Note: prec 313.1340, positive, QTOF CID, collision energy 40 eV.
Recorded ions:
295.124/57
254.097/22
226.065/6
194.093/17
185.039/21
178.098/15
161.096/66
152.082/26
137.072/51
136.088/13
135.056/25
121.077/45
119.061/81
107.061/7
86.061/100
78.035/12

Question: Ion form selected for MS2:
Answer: [M+H]+
Question: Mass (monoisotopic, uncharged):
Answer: 312.1256
Question: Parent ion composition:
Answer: C13H21N4O3S+
Question: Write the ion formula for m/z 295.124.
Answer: C13H19N4O2S+
Question: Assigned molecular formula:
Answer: C13H20N4O3S
Question: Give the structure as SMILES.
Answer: CC(=O)NCCNc1ccc(S(=O)(=O)N2CCCC2)cn1
